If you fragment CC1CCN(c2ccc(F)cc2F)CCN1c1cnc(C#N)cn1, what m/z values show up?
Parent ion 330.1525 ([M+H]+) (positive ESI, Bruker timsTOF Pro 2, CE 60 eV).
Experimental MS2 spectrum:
77.0142 16
93.0454 19
94.0411 18
104.0249 21
120.0562 93
121.0538 15
142.0468 25
147.0670 100
